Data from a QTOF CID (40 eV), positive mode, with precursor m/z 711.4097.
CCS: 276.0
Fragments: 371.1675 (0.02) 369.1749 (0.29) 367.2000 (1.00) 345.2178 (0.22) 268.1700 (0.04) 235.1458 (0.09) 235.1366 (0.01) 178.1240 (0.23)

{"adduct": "[2M+Na]+", "formula": "C20H28N2O3", "smiles": "COc1ccc(C2CCN(C(=O)CNC(=O)CC3CCCC3)C2)cc1"}
